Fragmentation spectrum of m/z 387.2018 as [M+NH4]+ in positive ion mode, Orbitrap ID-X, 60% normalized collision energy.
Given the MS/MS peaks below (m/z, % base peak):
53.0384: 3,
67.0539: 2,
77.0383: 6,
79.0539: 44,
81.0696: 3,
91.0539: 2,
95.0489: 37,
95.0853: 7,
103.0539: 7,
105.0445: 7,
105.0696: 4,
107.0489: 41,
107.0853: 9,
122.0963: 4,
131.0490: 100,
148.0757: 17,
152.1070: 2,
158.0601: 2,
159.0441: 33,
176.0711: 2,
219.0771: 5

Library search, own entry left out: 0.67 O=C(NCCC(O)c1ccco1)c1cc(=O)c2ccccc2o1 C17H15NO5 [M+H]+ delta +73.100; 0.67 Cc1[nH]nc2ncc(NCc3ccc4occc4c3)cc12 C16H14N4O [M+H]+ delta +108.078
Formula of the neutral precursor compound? C20H23N3O4
Formula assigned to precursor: C20H27N4O4+
Major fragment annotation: 159.0441 C10H7O2+; 148.0757 C9H10NO+; 131.0490 C9H7O+; 107.0853 C8H11+; 107.0489 C7H7O+; 105.0445 C6H5N2+; 95.0489 C6H7O+; 79.0539 C6H7+
Connectivity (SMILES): O1CCC2(NC(=O)N(CCCC3(C#N)CCOCC3)C2=O)c2ccccc21
